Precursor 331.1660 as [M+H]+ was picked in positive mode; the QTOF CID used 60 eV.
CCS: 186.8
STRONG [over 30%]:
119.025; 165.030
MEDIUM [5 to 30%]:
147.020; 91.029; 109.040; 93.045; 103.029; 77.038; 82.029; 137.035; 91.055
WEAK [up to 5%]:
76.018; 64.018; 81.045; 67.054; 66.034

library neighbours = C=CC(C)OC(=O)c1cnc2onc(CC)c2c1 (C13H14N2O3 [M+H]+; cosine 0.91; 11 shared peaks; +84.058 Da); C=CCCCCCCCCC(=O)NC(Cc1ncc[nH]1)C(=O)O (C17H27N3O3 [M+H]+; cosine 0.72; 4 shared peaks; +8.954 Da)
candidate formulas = C11H22N8O2S (+0.2 ppm), C9H24FN6O4P (+2.0 ppm), C18H22N2O4 (+2.3 ppm); 48 CHNOPSFCl formulas within 10 ppm
formula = C18H22N2O4
precursor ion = C18H23N2O4+
rdbe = 9
smiles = CCOC1CC(OC(=O)c2cnc3onc(CC)c3c2)C12CCC2
